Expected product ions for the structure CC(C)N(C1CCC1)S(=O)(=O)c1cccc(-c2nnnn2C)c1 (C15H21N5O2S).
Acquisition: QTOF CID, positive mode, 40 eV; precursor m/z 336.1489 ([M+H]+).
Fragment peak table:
mass=104.050, height=27
mass=112.113, height=27 = C7H14N+
mass=117.058, height=100
mass=118.066, height=91
mass=133.053, height=37
mass=134.061, height=65
mass=182.028, height=39
mass=197.039, height=37
mass=223.054, height=22
mass=239.086, height=17
mass=251.086, height=69
mass=293.133, height=48
Ion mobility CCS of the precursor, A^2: 183.3
